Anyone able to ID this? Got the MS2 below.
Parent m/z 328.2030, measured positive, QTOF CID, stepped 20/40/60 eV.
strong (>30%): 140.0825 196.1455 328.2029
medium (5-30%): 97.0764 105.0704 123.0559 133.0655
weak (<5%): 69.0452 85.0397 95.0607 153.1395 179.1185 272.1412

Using [M+H]+, the arithmetic 328.2030 - 1.0073 gives 327.1957 Da for M.
At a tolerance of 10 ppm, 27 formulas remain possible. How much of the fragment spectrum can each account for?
C16H26FN3O3 -0.3 ppm, 97%
C19H25N3O2 +3.2 ppm, 100%
C16H29N3O2S -7.1 ppm, 97%
C12H22FN9O +7.9 ppm, 97%
Best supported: C19H25N3O2, mass error +3.2 ppm, RDBE 9.
Product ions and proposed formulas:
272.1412 C15H18N3O2+, loss of butene (C4H8)
196.1455 C10H18N3O+, loss of C9H8O
140.0825 C6H10N3O+, loss of C13H16O
133.0655 C9H9O+, loss of C10H17N3O
123.0559 C6H7N2O+, loss of C13H19NO
105.0704 C8H9+, loss of C11H17N3O2
97.0764 C5H9N2+, loss of C14H17NO2
Substructures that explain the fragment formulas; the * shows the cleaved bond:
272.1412 *n1ncc(C(=O)NC2COc3ccc(C)cc32)c1CC
196.1455 *NC(=O)c1cnn(CC(C)C)c1CC
140.0825 *NC(=O)c1cnn(*)c1CC
133.0655 *C1COc2ccc(C)cc21
So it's CCc1c(C(=O)NC2COc3ccc(C)cc32)cnn1CC(C)C, which fits C19H25N3O2.
